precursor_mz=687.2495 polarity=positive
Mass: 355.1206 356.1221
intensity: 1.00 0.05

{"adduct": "[2M+Na]+", "formula": "C16H20N4O2S", "precursor_ion": "C32H40N8NaO4S2+", "instrument": "Bruker timsTOF Pro 2", "collision_energy": "20 eV", "ccs": "271.1"}
